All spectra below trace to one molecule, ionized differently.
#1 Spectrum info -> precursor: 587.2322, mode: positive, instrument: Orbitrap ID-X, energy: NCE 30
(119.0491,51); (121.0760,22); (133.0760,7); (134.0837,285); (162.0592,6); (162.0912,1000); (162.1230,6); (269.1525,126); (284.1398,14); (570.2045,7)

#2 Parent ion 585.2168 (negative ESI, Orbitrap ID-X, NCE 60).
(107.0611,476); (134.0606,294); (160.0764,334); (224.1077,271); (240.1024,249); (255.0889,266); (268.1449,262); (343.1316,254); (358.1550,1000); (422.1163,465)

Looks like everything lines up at 586.2249 from 587.2322 as [M+H]+; 586.2241 from 585.2168 as [M-H]- neutral.
1. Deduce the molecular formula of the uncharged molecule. C32H34N4O5S
2. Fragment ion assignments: from the [M-H]- precursor, 268.1449 C16H18N3O-; 160.0764 C10H10NO-; 134.0606 C8H8NO-; 107.0611 C6H7N2-
3. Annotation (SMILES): COc1ccc(-c2cccc(C(=O)N(C)C)c2)cc1S(=O)(=O)Nc1cccc(NCCNC(=O)c2cccc(C)c2)c1
4. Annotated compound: Orexin 2 Receptor Agonist
